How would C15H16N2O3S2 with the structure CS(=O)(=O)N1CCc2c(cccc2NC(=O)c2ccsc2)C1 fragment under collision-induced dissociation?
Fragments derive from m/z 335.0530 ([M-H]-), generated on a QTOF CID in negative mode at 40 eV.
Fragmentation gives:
- 78.9735 = 15 HNO2S-
- 78.9863 = 7 CH3O2S-
- 93.9963 = 100 CH4NO2S-
- 107.0599 = 4
- 255.0594 = 59 C14H11N2OS-
- 335.0527 = 2 C15H15N2O3S2-
Collision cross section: 186.4
